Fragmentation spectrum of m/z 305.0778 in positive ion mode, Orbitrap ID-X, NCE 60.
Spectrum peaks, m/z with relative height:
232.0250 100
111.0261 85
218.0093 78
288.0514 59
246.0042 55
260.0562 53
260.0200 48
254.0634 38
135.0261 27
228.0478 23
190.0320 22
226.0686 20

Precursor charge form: [M+H]+. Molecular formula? C15H16N2OS2. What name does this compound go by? 2-{[(5-methyl-2-thienyl)methylene]amino}-4,5,6,7-tetrahydro-1-benzothiophene-3-carboxamide. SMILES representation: Cc1ccc(C=Nc2sc3c(c2C(N)=O)CCCC3)s1.
